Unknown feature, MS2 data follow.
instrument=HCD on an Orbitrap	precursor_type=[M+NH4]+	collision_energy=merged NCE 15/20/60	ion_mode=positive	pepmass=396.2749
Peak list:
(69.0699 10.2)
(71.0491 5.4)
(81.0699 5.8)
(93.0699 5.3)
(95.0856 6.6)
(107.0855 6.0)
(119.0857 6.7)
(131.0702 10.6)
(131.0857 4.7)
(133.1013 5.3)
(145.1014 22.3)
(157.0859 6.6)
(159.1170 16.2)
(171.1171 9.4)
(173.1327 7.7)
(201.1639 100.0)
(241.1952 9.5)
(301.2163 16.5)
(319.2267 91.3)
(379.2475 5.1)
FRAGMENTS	319.2267 C20H31O3+, 301.2163 C20H29O2+, 241.1952 C18H25+, 201.1639 C15H21+, 159.1170 C12H15+, 145.1014 C11H13+, 131.0702 C6H11O3+, 69.0699 C5H9+
FORMULA	C22H34O5
RDBE	6
NP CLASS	Terpenoids / Diterpenoids
SMILES	CC(=O)OCC1=CCC2C(C)(C)CCCC2(C)C12CCC(C)(CC(=O)O)O2
NAME	17-Acetoxygrindelic acid
REPORTED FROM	Grindelia hirsutula, Grindelia camporum and 4 more
